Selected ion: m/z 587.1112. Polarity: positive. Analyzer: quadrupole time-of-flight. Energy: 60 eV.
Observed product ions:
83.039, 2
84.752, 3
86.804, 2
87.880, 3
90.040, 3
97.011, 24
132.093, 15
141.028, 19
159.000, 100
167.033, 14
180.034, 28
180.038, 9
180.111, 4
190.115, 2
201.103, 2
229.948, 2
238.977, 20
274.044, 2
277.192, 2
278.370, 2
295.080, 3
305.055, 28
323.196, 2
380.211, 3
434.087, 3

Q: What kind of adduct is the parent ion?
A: [2M+Na]+
Q: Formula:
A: C11H14N4OS2
Q: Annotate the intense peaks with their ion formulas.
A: 97.011 C5H5S+
Q: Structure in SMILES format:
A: O1CCCC1CSc1nnnn1Cc1cccs1
